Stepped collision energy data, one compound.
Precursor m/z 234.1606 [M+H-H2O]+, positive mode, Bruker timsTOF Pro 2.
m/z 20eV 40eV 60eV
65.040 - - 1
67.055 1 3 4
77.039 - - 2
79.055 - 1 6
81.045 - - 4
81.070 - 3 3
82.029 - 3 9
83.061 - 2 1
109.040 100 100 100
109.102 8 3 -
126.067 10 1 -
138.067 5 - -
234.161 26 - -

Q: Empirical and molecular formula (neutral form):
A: C13H21N3O2
Q: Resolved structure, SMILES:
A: Cn1cc(C(=O)NCC2(O)CCCCCC2)cn1
